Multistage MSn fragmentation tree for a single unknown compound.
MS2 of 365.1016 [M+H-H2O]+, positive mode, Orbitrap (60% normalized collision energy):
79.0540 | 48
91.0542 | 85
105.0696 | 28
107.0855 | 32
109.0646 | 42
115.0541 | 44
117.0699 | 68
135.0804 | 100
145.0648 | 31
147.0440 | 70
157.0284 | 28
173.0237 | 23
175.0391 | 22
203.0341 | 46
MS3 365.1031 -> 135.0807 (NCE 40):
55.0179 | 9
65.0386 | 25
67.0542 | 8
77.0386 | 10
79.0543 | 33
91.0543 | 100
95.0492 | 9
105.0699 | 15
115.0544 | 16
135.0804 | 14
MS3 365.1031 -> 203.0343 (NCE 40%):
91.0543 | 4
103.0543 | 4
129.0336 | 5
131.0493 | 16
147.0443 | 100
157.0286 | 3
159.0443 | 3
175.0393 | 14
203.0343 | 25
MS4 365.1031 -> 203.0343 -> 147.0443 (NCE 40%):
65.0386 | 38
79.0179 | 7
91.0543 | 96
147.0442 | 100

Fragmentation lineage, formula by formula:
C21H17O6+ -(C12H6O5)-> C9H11O+
C21H17O6+ -(C10H10O2)-> C11H7O4+ -(C2O2)-> C9H7O2+
FORMULA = C21H18O7
SMILES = CC1=CC(CC2(C)OC2COc2c3occc3cc3ccc(=O)oc23)OC1=O
NAME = 2',3'-Epoxyindicolactone
